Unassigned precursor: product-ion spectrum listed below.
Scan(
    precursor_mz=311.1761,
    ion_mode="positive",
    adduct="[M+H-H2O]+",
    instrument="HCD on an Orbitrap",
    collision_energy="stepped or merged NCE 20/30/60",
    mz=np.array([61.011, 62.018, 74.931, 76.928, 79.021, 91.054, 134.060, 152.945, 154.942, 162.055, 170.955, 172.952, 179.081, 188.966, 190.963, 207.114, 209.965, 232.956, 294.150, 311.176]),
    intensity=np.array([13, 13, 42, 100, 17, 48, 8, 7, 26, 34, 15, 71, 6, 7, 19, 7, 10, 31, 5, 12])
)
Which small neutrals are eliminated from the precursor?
H3N (ammonia) to 294.150
Suggest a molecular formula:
C19H24N2O3
Give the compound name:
labetalol
Assigned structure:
c1ccc(CCC(C)NCC(O)c2ccc(O)c(C(N)=O)c2)cc1
